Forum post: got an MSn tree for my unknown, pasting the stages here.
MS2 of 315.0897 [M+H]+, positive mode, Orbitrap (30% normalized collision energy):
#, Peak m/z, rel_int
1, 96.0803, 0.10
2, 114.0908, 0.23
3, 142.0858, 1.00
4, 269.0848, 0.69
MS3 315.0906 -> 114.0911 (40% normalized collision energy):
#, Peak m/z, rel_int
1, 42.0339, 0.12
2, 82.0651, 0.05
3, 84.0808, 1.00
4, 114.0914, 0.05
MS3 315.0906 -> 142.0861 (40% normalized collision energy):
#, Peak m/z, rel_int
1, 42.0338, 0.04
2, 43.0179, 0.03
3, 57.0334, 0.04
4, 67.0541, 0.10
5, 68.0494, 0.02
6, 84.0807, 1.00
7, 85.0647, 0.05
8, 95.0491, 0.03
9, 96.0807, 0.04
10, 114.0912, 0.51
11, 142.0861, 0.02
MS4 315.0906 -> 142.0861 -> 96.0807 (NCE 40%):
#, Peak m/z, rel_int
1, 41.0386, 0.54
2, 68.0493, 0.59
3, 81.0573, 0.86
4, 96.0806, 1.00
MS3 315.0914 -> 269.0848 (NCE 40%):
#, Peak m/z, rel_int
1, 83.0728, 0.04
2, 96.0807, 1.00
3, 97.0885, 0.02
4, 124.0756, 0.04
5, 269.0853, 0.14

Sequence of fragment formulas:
C14H17ClFN2O3+ -(C8H5ClFNO2)-> C6H12NO+
C14H17ClFN2O3+ -(C7H5ClFNO)-> C7H12NO2+ -(CH2O2)-> C6H10N+
C14H17ClFN2O3+ -(CH2O2)-> C13H15ClFN2O+
Q: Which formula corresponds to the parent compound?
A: C14H16ClFN2O3
Q: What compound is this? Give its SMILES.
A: CC1(C(=O)O)CCCN1CC(=O)Nc1ccc(F)cc1Cl
